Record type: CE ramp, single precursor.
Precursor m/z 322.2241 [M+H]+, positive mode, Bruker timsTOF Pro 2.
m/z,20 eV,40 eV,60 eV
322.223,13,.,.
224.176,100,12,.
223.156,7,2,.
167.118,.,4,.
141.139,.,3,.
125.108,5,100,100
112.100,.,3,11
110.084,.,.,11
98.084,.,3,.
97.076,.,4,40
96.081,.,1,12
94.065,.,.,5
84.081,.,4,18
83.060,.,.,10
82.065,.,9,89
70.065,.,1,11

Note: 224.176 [C12H22N3O+] is the top peak at low CE, replaced by 125.108 [C7H13N2+] once the energy is high.
Q: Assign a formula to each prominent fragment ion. 224.176 C12H22N3O+, 125.108 C7H13N2+, 112.100 C6H12N2+, 110.084 C6H10N2+, 97.076 C5H9N2+, 96.081 C6H10N+, 84.081 C5H10N+, 82.065 C5H8N+. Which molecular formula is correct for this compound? C16H27N5O2. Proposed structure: CCc1nnc(C(C)N2CCN(CCC(=O)NC3CC3)CC2)o1.
